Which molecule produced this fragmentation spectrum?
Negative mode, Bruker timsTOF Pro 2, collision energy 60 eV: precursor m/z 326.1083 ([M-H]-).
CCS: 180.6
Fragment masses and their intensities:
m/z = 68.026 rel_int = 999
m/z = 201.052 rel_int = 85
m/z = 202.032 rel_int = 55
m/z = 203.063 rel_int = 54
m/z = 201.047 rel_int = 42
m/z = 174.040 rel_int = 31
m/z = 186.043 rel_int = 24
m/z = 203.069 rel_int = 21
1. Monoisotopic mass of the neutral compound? 327.1154
2. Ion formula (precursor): C16H16N5OS-
3. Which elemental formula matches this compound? C16H17N5OS
4. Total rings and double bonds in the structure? 11
5. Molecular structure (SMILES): n1(CCC(=O)Nc2nc3c4c(ccc3s2)CCCC4)cncn1
